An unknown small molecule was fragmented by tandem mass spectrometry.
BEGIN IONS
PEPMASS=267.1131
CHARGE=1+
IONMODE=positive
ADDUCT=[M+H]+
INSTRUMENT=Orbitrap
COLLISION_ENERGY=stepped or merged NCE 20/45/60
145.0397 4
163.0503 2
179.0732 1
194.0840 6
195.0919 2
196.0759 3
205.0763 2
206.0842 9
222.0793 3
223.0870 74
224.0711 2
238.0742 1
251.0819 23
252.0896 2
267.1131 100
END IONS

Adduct [M+H]+ -> M = 267.1131 - 1.0073 = 266.1058 Da
11 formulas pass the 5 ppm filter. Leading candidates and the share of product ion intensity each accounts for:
C8H16ClFN6O 0.0 ppm, 80%
C7H16FN6O2P +0.7 ppm, 100%
C16H14N2O2 +1.1 ppm, 100%
C8H15F5N2O2 +1.7 ppm, 87%
Candidate C16H14N2O2 preferred (+1.1 ppm, RDBE 11); candidates such as C7H16FN6O2P achieve the same coverage only with more heteroatom kinds.
Assigned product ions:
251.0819 C15H11N2O2+, loss of CH4
223.0870 C14H11N2O+, loss of C2H4O
222.0793 C14H10N2O+, loss of C2H5O
206.0842 C14H10N2+, loss of C2H5O2
194.0840 C13H10N2+, loss of C3H5O2
145.0397 C8H5N2O+, loss of C8H10O
Fragment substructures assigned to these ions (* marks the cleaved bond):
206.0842 *c1cc2ncc(-c3ccccc3)nc2cc1*
The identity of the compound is COc1cc2ncc(-c3ccccc3)nc2cc1OC, formula C16H14N2O2.
Based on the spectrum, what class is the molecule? Benzodiazines
